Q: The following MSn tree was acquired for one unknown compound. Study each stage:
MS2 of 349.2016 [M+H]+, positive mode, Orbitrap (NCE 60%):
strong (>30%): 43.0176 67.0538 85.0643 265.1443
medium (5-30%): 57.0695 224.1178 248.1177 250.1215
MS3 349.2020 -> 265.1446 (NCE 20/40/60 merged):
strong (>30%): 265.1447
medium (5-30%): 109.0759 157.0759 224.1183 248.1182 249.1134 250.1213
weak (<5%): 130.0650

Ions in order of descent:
C21H25N4O+ -(C5H8O)-> C16H17N4+
Q: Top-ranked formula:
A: C21H24N4O
Q: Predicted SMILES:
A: Cc1nn2c(NCC3CCCO3)c3c(nc2c1-c1ccccc1)CCC3
